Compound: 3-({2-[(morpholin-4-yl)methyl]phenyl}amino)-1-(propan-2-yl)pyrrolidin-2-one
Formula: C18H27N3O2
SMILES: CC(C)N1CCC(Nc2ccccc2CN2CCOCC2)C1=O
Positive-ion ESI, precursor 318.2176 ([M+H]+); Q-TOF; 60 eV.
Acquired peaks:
77.0389 0.03;
82.0294 0.11;
91.0547 0.29;
103.0552 0.03;
105.0705 0.12;
106.0664 0.07;
107.0736 0.05;
108.0812 0.06;
115.0550 0.23;
117.0593 0.68;
127.0547 0.04;
130.0664 0.18;
131.0735 0.14;
132.0815 1.00;
134.0972 0.03;
143.0740 0.05;
144.0816 0.55;
160.0761 0.04;
189.1036 0.04
